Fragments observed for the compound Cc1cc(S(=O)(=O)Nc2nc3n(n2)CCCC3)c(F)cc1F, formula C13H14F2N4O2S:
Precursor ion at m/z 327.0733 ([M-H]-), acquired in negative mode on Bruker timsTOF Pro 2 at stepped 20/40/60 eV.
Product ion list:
279.037; 100,
327.074; 88,
307.068; 39,
127.036; 36,
107.031; 35,
215.074; 7,
266.028; 5,
228.025; 5,
190.998; 4
Collision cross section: 253.7
